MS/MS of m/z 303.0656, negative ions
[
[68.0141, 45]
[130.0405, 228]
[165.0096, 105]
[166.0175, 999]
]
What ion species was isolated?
[M-H]-
Possible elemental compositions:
C14H13ClN4O2 (+0.6 ppm), C17H14F2OS (-1.5 ppm), C11H22ClFO2S2 (-1.6 ppm), C10H14FN4O4P (-2.6 ppm), C12H9F5N4 (-6.1 ppm); 70 CHNOPSFCl formulas within 10 ppm
Molecular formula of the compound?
C14H13ClN4O2
Going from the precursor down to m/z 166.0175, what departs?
C7H7NO2
Any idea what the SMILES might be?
c1cc2c(cc1Cl)nc(NC(=O)Cc1ccon1)n2CC
MS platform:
Bruker timsTOF Pro 2
CE:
60 eV
CCS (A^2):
170.7
